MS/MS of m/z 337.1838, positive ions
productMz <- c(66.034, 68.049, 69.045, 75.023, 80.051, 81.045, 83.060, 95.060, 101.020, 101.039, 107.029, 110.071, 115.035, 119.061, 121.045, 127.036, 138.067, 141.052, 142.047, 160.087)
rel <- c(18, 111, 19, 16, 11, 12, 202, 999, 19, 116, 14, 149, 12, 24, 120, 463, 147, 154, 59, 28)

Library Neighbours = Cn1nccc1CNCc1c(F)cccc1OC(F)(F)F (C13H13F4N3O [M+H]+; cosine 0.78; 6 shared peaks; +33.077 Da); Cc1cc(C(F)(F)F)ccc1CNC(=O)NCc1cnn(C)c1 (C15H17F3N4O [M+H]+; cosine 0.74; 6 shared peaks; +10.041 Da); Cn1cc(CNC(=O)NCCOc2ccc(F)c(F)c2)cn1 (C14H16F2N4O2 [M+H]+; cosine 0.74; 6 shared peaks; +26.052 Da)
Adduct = [M+H]+
Formula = C17H22F2N4O
Smiles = Cn1cc(CNC(=O)NC(c2ccc(F)cc2F)C(C)(C)C)cn1
Instrument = Bruker timsTOF Pro 2
Collision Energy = 60 eV
Ccs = 184.1
